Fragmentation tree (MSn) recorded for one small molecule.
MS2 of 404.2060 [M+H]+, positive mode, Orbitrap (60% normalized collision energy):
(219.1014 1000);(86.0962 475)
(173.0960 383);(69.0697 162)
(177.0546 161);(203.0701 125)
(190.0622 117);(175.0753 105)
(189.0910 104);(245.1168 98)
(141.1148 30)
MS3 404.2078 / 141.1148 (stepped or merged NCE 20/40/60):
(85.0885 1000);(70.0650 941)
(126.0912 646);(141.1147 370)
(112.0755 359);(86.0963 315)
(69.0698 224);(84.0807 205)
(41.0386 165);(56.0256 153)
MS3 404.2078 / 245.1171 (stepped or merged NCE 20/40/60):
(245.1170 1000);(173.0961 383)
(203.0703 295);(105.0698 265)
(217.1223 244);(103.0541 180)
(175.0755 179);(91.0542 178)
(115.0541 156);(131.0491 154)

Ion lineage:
C22H30NO6+, minus C14H15O5 gives C8H15NO+
C22H30NO6+, minus C7H13NO3 gives C15H17O3+
{"formula": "C22H29NO6", "class": "Organic acids and derivatives > Carboxylic acids and derivatives", "smiles": "CCCc1cc(=O)oc2c(C)c(OC(C)C(=O)NC(C(=O)O)C(C)CC)ccc12", "name": "EiM07-16925"}
